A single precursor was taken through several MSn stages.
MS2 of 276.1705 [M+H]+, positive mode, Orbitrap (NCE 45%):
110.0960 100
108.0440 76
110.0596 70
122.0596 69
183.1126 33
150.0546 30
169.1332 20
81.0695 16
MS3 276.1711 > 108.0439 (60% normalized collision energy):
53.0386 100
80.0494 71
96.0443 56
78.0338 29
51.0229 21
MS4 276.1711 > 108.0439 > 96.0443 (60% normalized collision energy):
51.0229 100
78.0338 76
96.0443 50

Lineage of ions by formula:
C15H22N3O2+ -(C9H16N2O)-> C6H6NO+ -(C)-> C5H6NO+
Q: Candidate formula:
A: C15H21N3O2
Q: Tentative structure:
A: C(OCC(=O)NC12CCCC1NCC2)c1ccccn1
